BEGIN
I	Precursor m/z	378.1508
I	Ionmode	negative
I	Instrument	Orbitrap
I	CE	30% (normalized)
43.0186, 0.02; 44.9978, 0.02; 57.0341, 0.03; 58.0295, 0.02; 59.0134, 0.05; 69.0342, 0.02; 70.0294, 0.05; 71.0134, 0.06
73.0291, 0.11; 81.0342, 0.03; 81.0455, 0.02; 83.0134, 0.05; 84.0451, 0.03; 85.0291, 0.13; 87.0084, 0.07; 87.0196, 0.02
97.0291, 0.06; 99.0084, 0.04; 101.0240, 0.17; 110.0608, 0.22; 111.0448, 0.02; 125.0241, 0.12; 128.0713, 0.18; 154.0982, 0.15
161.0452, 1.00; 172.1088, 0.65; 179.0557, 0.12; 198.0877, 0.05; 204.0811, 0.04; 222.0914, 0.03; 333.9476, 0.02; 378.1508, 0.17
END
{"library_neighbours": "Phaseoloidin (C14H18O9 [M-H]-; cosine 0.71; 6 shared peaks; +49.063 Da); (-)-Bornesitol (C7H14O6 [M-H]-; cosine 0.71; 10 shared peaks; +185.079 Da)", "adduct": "[M-H]-", "formula": "C14H25N3O9", "groups": "carboxylic acid, alcohol, primary amine", "name": "Kasuminl", "smiles": "CC1OC(OC2C(O)C(O)C(O)C(O)C2O)C(N)CC1N=C(N)C(=O)O"}
